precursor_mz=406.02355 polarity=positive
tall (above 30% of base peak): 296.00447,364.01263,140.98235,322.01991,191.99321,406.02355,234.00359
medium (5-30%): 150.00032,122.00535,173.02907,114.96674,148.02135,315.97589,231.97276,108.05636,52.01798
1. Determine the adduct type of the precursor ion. [M+H]+
2. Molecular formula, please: C18H15NO4S3
3. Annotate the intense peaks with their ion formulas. 364.01263 C16H14NO3S3+; 322.01991 C14H12NO4S2+; 296.00447 C12H10NO4S2+
4. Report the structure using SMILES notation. COc1ccc(S(=O)(=O)c2csc3c2NC(=O)CC3c2ccsc2)cc1
5. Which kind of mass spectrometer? Orbitrap ID-X
6. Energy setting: stepped or merged NCE 20/30/60
